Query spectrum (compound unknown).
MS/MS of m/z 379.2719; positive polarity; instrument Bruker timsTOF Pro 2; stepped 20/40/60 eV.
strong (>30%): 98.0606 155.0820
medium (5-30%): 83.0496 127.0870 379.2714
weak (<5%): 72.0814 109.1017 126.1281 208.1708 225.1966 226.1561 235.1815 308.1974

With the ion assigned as [M+H]+, the free molecule has mass 379.2719 - 1.0073 = 378.2646.
Mass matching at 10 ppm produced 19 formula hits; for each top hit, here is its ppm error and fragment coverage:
C20H34N4O3 +4.1 ppm, 100%
C14H35N8O2P +6.8 ppm, 98%
C13H31FN10O2 +8.1 ppm, 99%
C22H35FN2O2 -9.6 ppm, 99%
C20H34N4O3 accounts for the largest share of fragment intensity and is selected (+4.1 ppm, RDBE 6).
Interpretation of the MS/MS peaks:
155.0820 C7H11N2O2+, loss of C13H24N2O
127.0870 C6H11N2O+, loss of C14H24N2O2
98.0606 C5H8NO+, loss of C15H27N3O2
83.0496 C5H7O+, loss of C15H28N4O2
72.0814 C4H10N+, loss of C16H25N3O3
Proposed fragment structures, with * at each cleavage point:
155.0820 *C(=O)CNC(=O)N1CCCC1
127.0870 *CNC(=O)N1CCCC1
83.0496 *C(=O)C1CC1C
72.0814 *N1CCCC1
The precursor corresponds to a C20H34N4O3 species with structure CC1CC1C(=O)NCC1CCC(CNC(=O)CNC(=O)N2CCCC2)CC1.
